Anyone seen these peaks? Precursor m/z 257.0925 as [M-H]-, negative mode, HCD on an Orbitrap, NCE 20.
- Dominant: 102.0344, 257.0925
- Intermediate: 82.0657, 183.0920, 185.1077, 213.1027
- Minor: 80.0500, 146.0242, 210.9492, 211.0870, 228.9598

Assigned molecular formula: C14H14N2O3. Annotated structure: O=C(c1ccc(C#N)cc1)N1CCCCC1C(=O)O.
